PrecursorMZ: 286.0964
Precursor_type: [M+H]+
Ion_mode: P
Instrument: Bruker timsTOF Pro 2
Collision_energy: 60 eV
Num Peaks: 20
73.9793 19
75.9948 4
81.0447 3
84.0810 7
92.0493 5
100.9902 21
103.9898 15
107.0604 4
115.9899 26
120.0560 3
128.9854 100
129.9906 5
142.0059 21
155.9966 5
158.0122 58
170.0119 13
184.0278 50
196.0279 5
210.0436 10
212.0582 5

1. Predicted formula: C12H16ClN3O3
2. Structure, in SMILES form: CCOc1nc(N2CCC(C(=O)O)CC2)ncc1Cl
